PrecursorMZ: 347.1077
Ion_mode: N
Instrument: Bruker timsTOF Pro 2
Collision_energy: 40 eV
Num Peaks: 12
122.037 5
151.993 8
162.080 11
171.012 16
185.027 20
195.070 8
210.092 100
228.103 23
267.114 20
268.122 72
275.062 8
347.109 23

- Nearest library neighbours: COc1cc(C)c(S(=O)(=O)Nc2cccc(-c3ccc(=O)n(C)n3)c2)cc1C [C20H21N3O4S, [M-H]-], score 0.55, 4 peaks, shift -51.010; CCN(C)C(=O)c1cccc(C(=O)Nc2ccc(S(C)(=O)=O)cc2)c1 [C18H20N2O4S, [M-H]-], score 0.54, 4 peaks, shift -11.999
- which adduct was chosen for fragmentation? [M-H]-
- exact_mass_neutral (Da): 348.1144
- Assigned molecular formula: C17H20N2O4S
- formula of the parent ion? C17H19N2O4S-
- Count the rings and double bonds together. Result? 9
- Please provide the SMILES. CNC(=O)Cc1ccc(NS(=O)(=O)c2ccc(OC)cc2C)cc1
